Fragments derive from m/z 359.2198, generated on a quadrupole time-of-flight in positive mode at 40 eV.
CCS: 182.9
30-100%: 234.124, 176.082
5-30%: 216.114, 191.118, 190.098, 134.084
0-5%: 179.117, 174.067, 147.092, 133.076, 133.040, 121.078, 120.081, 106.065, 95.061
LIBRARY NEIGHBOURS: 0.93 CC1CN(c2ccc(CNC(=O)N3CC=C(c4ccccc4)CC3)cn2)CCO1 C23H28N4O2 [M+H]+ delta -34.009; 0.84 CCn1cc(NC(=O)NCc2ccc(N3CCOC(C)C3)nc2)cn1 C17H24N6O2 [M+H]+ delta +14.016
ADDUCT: [M+H]+
CANDIDATE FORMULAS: C18H26N6O2 (+2.2 ppm), C20H32F2OS (-4.7 ppm), C23H28F2O (+4.8 ppm), C19H31FO5 (-8.5 ppm); 40 CHNOPSFCl formulas within 10 ppm
FORMULA: C18H26N6O2
SMILES: n1cc(CNC(=O)N(C)Cc2cnn(C)c2)ccc1N1CCOC(C)C1
NAME: 3-methyl-3-[(1-methyl-1H-pyrazol-4-yl)methyl]-1-{[6-(2-methylmorpholin-4-yl)pyridin-3-yl]methyl}urea
